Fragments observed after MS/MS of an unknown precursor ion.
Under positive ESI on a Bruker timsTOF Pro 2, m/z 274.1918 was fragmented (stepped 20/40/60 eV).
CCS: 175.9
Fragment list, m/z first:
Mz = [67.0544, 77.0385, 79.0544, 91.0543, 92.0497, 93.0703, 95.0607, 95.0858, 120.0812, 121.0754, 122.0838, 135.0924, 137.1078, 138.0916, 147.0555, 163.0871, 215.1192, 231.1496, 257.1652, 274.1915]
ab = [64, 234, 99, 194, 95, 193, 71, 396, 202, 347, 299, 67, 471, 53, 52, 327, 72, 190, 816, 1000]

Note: [M+H]+ assumed; M = 274.1918 - 1.0073 = 273.1845 Da.
We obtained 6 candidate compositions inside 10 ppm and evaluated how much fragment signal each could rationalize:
C16H23N3O +1.5 ppm, 100%
C13H24FN3O2 -2.7 ppm, 64%
C9H20FN9 +7.2 ppm, 88%
The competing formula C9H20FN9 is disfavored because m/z 215.1192, explained by C16H23N3O as C13H15N2O+, is not a subformula ion of it.
The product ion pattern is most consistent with C16H23N3O (mass error +1.5 ppm, RDBE 7).
Assign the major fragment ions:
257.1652 C16H21N2O+, loss of ammonia (H3N)
163.0871 C9H11N2O+, loss of C7H13N
137.1078 C8H13N2+, loss of C8H11NO
122.0838 C7H10N2+, loss of C9H14NO
121.0754 C7H9N2+, loss of C9H15NO
120.0812 C8H10N+, loss of C8H14N2O
95.0858 C7H11+, loss of C9H13N3O
91.0543 C7H7+, loss of C9H17N3O
77.0385 C6H5+, loss of C10H19N3O
Substructure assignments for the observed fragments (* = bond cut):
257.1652 *C1CC2CC(C(=O)Nc3ccc(C(C)C)nc3)CC12
163.0871 *C(=O)Nc1ccc(C(C)C)nc1
137.1078 *Nc1ccc(C(C)C)nc1
120.0812 *c1ccc(C(C)C)nc1
Formula C16H23N3O - structure c1(C(C)C)ccc(NC(=O)C2CC3CC(N)C3C2)cn1.
Stereo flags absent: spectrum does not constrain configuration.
